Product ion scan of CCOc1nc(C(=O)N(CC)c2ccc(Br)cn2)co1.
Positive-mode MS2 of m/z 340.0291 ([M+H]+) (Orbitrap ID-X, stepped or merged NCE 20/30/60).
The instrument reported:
high, above 30% of base peak | 239.977 [C8H7BrN3O+], 265.956 [C9H5BrN3O2+], 268.008 [C10H11BrN3O+], 340.029 [C13H15BrN3O3+]
mid, 5-30% | 111.019, 112.003 [C4H2NO3+], 133.063, 161.058, 184.971 [C6H6BrN2+], 293.987 [C11H9BrN3O2+], 311.998 [C11H11BrN3O3+]
